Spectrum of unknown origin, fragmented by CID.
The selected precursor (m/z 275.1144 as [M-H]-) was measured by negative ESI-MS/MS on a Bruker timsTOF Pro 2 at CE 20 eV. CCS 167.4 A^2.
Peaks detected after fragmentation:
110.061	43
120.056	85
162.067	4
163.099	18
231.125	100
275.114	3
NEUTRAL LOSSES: CO2 (carbon dioxide) to 231.125
FORMULA: C13H16N4O3
RDBE: 8
GROUPS: carboxylic acid, amide, piperazine
SMILES: O=C(O)C1(C(=O)N2CCN(c3cccnn3)CC2)CC1
NAME: 1-[4-(pyridazin-3-yl)piperazine-1-carbonyl]cyclopropane-1-carboxylic acid
